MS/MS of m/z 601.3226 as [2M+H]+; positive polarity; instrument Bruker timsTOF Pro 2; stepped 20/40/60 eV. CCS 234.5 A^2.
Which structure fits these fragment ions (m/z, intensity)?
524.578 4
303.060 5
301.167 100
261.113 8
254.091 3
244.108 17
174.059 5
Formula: C16H20N4O2
Fragments: 301.167 C16H21N4O2+, 244.108 C13H14N3O2+
Groups: urea, benzene ring
Smiles: CCc1noc(-c2ccc(CCNC(=O)NC3CC3)cc2)n1
